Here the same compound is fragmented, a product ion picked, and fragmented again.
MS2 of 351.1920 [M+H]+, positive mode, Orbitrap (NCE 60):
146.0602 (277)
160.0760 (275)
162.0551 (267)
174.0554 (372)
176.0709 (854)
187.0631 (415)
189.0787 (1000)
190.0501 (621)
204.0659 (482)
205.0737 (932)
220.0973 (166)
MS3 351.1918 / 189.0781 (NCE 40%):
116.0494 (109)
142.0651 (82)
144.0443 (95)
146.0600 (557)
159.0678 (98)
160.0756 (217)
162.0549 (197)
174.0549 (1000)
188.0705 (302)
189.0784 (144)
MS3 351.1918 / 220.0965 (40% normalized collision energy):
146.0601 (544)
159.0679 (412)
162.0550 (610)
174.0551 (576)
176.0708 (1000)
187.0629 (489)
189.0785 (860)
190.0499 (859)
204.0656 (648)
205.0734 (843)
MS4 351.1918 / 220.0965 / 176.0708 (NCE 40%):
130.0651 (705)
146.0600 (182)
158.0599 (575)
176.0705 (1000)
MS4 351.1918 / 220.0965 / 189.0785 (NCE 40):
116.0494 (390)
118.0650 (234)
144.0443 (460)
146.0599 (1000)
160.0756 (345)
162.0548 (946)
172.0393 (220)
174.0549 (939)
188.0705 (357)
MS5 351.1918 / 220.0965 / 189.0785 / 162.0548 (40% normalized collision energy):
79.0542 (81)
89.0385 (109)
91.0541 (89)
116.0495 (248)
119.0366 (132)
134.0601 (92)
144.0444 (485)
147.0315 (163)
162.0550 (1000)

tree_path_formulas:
C18H27N2O5+, minus C7H16NO3 gives C11H11NO2+
C18H27N2O5+, minus C6H13NO2 gives C12H14NO3+, minus C2H4O gives C10H10NO2+
C18H27N2O5+, minus C6H13NO2 gives C12H14NO3+, minus CH3O gives C11H11NO2+, minus C2H3 gives C9H8NO2+
- Top-ranked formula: C18H26N2O5
- Identify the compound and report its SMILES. COc1cc2c(cc1OC)CN(C(=O)NC(CC(C)C)C(=O)O)CC2
- Library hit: N-[(6,7-dimethoxy-3,4-dihydroisoquinolin-2(1H)-yl)carbonyl]-L-leucine
